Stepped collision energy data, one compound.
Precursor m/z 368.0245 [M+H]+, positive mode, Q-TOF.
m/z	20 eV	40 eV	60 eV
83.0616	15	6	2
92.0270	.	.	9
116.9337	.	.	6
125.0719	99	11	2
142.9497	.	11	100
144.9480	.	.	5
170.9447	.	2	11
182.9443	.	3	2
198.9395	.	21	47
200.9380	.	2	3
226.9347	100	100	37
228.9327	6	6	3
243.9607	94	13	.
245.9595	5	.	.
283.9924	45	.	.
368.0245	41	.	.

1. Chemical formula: C14H14BrN3O4
2. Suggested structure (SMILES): Cc1nc(C(C)(C)NC(=O)c2cc(Br)cc(C(=O)O)c2)no1
